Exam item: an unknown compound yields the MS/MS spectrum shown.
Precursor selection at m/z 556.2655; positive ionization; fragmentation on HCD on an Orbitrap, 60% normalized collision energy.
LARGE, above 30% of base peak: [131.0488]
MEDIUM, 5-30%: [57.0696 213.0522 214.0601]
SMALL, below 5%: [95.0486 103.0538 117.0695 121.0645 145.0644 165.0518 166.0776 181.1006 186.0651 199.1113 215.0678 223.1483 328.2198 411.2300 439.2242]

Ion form [M+H]+; neutral M computed as 556.2655 - 1.0073 = 555.2582.
Elemental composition C32H36F3NO4 (-2.6 ppm, RDBE 14), picked from 162 formulas within 5 ppm.
Observed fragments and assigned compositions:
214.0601 C11H9F3O+, loss of C21H28NO3
213.0522 C11H8F3O+, loss of C21H29NO3
131.0488 C9H7O+, loss of C23H30F3NO3
57.0696 C4H9+, loss of C28H28F3NO4; butyl cation
So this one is Adomeglivant, C32H36F3NO4, with SMILES Cc1cc(OC(CCC(F)(F)F)c2ccc(C(=O)NCCC(=O)O)cc2)cc(C)c1-c1ccc(C(C)(C)C)cc1.
